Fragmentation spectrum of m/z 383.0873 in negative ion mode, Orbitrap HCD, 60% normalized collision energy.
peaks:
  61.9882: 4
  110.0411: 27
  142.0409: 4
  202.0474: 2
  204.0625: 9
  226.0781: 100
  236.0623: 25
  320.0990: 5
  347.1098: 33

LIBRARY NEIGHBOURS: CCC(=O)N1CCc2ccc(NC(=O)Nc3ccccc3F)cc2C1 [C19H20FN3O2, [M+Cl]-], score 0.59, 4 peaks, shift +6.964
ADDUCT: [M+Cl]-
FORMULA: C20H14F2N4
SMILES: Fc1ccc(Nc2nc3ccccc3nc2Nc2ccc(F)cc2)cc1
